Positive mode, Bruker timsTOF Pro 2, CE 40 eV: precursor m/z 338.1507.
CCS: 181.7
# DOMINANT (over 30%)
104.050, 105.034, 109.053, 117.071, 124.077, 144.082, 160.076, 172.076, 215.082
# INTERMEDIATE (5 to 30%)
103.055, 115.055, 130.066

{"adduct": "[M+H]+", "formula": "C19H19N3O3", "groups": "methoxy, urea, benzene ring", "smiles": "COc1ccccc1NC(=O)NCCc1coc(-c2ccccc2)n1", "name": "1-(2-methoxyphenyl)-3-[2-(2-phenyl-1,3-oxazol-4-yl)ethyl]urea"}
